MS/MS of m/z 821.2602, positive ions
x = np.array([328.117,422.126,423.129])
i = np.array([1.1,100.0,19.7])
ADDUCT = [2M+Na]+
FORMULA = C19H21N5O3S
SMILES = CCS(=O)(=O)N1Cc2ccccc2CC1C(=O)NCc1nnc2ccccn12
INSTRUMENT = Bruker timsTOF Pro 2
COLLISION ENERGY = 20/40/60 eV combined
CCS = 268.4
